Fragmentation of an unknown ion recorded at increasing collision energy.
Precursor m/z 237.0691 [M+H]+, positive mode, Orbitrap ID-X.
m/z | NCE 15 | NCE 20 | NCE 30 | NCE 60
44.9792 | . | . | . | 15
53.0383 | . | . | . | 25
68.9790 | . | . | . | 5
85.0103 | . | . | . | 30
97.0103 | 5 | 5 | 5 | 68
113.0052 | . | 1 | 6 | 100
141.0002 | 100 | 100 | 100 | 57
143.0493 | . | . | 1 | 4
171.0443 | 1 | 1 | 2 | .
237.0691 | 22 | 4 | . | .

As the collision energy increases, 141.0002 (C6H5O2S+) gives way to 113.0052 (C5H5OS+) as the dominant ion.
1. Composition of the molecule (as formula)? C11H12N2O2S
2. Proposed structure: Cc1cc(C)n(Cc2ccc(C(=O)O)s2)n1
